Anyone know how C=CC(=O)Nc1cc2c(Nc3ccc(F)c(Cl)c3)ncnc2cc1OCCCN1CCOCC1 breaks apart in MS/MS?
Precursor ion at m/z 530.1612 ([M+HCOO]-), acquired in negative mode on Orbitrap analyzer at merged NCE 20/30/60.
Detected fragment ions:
big peaks [> 30 %]	355.039 484.153 [C24H24ClFN5O3-]
mid-size peaks [5–30 %]	303.045 [C17H8ClN4-] 313.029 329.024 339.044 357.054
